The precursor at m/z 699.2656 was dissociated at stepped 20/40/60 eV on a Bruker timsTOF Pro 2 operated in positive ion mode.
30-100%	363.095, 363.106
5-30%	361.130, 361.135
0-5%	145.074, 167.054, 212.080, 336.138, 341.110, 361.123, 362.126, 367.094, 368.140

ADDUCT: [2M+Na]+
FORMULA: C18H18N4O3
PRECURSOR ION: C36H36N8NaO6+
RDBE: 12
SMILES: COc1ccccc1-c1ccc(C(C)NC(=O)c2nc(=O)[nH][nH]2)cc1
